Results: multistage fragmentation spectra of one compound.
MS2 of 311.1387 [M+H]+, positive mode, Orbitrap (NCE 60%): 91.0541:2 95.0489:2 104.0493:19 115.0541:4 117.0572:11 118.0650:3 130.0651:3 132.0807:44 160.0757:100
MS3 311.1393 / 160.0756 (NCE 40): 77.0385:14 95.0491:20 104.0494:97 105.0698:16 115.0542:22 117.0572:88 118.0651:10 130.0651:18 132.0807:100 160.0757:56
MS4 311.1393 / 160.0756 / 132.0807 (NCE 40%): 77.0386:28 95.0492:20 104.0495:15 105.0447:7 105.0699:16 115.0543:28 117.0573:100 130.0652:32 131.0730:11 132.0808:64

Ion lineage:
C18H19N2O3+, minus C8H9NO2 gives C10H10NO+, minus CO gives C9H10N+
Based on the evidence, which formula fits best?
C18H18N2O3
Enter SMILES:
O=C(COc1ccccc1)NC1CC(=O)N(c2ccccc2)C1
